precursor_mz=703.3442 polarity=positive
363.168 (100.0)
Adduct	[2M+Na]+
Formula	C20H24N2O3
Fragments	363.168 C20H24N2NaO3+
Instrument	Bruker timsTOF Pro 2
Collision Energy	stepped 20/40/60 eV
Ccs	259.2
